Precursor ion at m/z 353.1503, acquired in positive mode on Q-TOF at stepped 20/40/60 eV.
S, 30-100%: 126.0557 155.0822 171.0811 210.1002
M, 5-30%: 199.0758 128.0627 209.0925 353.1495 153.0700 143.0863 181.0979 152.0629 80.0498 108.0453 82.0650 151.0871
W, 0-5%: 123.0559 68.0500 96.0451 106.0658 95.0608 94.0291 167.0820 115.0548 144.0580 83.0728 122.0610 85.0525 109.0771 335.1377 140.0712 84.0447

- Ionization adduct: [M+H]+
- Candidate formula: C20H20N2O4
- Best-matching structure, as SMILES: CC(Oc1cccc2ccccc12)C(=O)N1CC(c2cc(CO)on2)C1
